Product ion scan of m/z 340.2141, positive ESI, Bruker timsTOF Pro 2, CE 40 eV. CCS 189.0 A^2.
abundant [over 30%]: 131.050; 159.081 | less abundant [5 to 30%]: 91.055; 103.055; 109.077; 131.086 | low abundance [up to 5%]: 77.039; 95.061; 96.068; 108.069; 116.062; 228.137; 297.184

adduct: [M+H]+
precursor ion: C19H26N5O+
fragments: 159.081 C11H11O+; 131.086 C10H11+; 131.050 C9H7O+; 109.077 C6H9N2+; 103.055 C8H7+; 96.068 C5H8N2+; 91.055 C7H7+
formula: C19H25N5O
rdbe: 10
smiles: CN(C)C1CN(C(=O)c2cccc(C3CCC3)c2)CC1n1ccnn1
